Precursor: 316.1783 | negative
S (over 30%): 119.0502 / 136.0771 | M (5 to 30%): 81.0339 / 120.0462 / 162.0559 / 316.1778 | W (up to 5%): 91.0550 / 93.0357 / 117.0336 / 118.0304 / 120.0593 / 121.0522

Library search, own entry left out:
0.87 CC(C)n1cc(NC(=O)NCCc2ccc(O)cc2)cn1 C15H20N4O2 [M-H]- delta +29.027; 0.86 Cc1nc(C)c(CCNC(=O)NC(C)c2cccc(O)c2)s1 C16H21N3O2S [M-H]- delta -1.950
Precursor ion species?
[M-H]-
Formula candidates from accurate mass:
C8H25ClFN9O (+0.4 ppm), C16H23N5O2 (+1.3 ppm), C11H26F3N5S (-1.7 ppm), C13H27ClF3N3 (+3.2 ppm), C11H23F4N5O (+5.4 ppm); 15 CHNOPSFCl formulas within 10 ppm
Best-fit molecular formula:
C16H23N5O2
Any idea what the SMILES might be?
CC(NC(=O)Nc1ccn(CCN(C)C)n1)c1cccc(O)c1
Name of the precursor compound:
3-{1-[2-(dimethylamino)ethyl]-1H-pyrazol-3-yl}-1-[(1S)-1-(3-hydroxyphenyl)ethyl]urea
Which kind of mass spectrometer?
Bruker timsTOF Pro 2
CE:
20/40/60 eV combined
Collision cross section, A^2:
196.8
